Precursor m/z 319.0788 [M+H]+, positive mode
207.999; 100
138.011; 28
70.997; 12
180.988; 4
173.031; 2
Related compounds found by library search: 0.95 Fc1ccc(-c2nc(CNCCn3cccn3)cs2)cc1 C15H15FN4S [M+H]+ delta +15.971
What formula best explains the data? C15H15ClN4S
Proposed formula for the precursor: C15H16ClN4S+
Determine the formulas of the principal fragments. 207.999 C10H7ClNS+
What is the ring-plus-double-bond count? 10
Identify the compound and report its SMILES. Clc1ccccc1-c1nc(CNCCn2cccn2)cs1
Instrument: Bruker timsTOF Pro 2
CE: 40 eV
Collision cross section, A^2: 169.7
